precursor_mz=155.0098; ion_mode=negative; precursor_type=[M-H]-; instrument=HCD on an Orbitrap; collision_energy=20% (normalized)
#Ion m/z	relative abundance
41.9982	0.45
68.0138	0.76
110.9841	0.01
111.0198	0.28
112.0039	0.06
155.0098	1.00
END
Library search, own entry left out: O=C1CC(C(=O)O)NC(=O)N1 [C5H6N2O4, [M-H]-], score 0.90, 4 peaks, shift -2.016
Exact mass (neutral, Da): 156.0171
Formula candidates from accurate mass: C5H4N2O4 (-0.2 ppm), C3H6F2N2OS (+1.2 ppm), C5H10ClFS (-3.2 ppm)
Which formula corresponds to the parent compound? C5H4N2O4
Assign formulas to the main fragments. 111.0198 C4H3N2O2-; 41.9982 CNO-
So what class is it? Diazines / Pyrimidines and pyrimidine derivatives
Substructures: carboxylic acid; pyrimidine
Compound: 2,4-Dihydroxypyrimidine-5-carboxylic acid
What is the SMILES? O=C(O)c1c[nH]c(=O)[nH]c1=O
Producer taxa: Stevia rebaudiana
